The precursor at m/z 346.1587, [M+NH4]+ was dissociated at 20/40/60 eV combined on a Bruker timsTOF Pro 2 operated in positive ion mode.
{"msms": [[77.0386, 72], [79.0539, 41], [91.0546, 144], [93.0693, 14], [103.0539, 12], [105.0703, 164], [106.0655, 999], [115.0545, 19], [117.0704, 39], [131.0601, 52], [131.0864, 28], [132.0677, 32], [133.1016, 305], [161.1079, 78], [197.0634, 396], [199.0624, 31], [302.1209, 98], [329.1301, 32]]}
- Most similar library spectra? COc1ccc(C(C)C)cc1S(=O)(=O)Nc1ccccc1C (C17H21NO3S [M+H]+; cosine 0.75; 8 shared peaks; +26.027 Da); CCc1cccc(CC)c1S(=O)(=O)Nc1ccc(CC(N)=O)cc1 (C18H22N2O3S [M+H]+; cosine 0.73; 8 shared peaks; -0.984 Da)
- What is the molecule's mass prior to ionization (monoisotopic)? 328.1245
- Candidate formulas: C10H22ClFN6OS (+0.1 ppm), C18H20N2O2S (+1.0 ppm), C14H26ClFO3S (-8.1 ppm); 58 CHNOPSFCl formulas within 10 ppm
- What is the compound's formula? C18H20N2O2S
- Sum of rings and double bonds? 10
- Output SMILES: O=S(=O)(c1ccc(C(C)(C)C)cc1)N(CC#N)c1ccccc1
